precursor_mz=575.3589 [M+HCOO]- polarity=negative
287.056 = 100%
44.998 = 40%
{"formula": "C32H50O6", "fragments": "44.998 CHO2-", "smiles": "CC(=O)OC(C1CC(C)C2=C3CC(O)C4C5(C)CCC(=O)C(C)(C)C5CCC4(C)C3(C)CC2O1)C(C)(C)O", "name": "Alisol F 24-acetate", "reported_from": "Phellodendron amurense", "instrument": "Orbitrap ID-X", "collision_energy": "20% (normalized)"}
